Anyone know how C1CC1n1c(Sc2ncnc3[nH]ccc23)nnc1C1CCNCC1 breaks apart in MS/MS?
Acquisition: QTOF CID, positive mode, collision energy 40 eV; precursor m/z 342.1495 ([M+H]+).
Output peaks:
134.0604 [0.31]
146.0718 [0.31] <C8H8N3+>
147.0704 [0.56]
148.0744 [0.46] <C7H8N4+>
159.0672 [0.53]
160.0736 [0.27] <C8H8N4+>
161.0827 [1.00] <C8H9N4+>
173.0827 [0.68]
174.0898 [0.44] <C9H10N4+>
183.0709 [0.27] <C7H11N4S+>
199.0977 [0.32]
228.1249 [0.87]
232.0532 [0.63] <C9H8N6S+>
301.1095 [0.29] <C13H15N7S+>
302.1170 [0.26] <C13H16N7S+>
342.1499 [0.94] <C16H20N7S+>
Ion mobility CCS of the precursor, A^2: 183.6
